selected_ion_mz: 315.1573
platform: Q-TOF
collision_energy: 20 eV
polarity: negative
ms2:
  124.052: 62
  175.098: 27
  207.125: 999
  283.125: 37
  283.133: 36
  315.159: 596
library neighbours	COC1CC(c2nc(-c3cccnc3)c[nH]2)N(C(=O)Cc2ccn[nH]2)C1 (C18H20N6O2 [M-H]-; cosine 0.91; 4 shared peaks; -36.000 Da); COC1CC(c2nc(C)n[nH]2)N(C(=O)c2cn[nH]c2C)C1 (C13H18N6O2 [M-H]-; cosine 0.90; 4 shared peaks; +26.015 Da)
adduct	[M-H]-
formula	C15H20N6O2
smiles	COC1CC(c2nc(C3CC3)n[nH]2)N(C(=O)c2cn[nH]c2C)C1
